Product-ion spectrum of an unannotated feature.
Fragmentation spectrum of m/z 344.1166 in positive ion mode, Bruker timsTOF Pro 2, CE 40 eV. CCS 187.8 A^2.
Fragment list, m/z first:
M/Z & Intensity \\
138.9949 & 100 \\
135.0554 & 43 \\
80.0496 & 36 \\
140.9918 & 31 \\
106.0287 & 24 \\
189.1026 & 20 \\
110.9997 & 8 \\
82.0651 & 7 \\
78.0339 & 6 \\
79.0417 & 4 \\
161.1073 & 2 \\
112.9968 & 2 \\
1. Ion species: [M+H]+
2. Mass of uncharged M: 343.1088
3. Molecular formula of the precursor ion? C18H19ClN3O2+
4. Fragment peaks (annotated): 189.1026 C11H13N2O+, 138.9949 C7H4ClO+, 135.0554 C7H7N2O+, 110.9997 C6H4Cl+, 106.0287 C6H4NO+, 82.0651 C5H8N+, 80.0496 C5H6N+, 78.0339 C5H4N+
5. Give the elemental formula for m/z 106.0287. C6H4NO+
6. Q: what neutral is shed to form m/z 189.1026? C7H6ClNO
7. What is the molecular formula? C18H18ClN3O2
8. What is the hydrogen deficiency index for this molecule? 11
9. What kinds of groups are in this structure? amide; benzene ring; pyridine; piperidine; aryl chloride
10. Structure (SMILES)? C1CC(NC(=O)c2ccccc2Cl)CCN1C(=O)c1ccncc1
